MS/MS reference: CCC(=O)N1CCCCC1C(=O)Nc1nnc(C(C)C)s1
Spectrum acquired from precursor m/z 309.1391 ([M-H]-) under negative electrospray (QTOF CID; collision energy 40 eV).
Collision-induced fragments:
152.0828 = 100, 167.0938 = 2, 208.1089 = 44, 253.1127 = 9
